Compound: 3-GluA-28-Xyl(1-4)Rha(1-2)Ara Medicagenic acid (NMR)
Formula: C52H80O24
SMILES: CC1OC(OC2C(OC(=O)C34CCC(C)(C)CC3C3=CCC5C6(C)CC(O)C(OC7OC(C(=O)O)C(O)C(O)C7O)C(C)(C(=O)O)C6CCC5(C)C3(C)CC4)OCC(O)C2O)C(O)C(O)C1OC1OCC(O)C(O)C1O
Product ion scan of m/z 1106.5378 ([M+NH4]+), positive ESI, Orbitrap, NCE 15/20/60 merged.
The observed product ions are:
mass/charge I(rel) Ion
457.3315 1.00
279.1076 0.74 C11H19O8+
225.0761 0.63
111.0438 0.51
243.0866 0.41 C11H15O6+
97.0282 0.39 C5H5O2+
115.0387 0.32 C5H7O3+
85.0281 0.27 C4H5O2+
